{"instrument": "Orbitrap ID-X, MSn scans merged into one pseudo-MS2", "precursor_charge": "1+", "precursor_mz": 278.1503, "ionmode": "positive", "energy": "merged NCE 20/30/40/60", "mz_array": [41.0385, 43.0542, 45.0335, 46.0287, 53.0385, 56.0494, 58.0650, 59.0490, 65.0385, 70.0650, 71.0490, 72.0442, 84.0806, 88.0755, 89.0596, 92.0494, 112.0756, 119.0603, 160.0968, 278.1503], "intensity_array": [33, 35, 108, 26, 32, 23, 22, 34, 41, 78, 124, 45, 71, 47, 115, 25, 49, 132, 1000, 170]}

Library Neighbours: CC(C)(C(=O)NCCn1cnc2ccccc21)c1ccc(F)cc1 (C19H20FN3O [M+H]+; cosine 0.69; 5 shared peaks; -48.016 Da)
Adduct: [M+H]+
Neutral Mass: 277.1426
Candidate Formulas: C14H19N3O3 (+1.4 ppm), C12H21F2N3S (+2.2 ppm), C11H20FN3O4 (-2.7 ppm), C9H20ClN7O (+4.5 ppm), C12H24NO4P (-4.6 ppm)
Formula: C14H19N3O3
Fragments: 160.0968 C7H14NO3+, 119.0603 C7H7N2+, 71.0490 C4H7O+, 70.0650 C4H8N+, 45.0335 C2H5O+
Groups: amide, alcohol, benzene ring, imidazole
Smiles: CC(O)C(=O)NC(C)(CO)Cn1cnc2ccccc21
